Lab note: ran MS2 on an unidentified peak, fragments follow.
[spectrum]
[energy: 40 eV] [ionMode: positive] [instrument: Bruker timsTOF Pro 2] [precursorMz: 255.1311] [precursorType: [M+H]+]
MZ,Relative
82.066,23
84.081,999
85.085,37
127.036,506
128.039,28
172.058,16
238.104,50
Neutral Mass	254.1231
Neutral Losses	H3N (ammonia) to 238.104
Formula	C13H16F2N2O
Smiles	C1NCCCC1NC(=O)Cc1cc(F)ccc1F
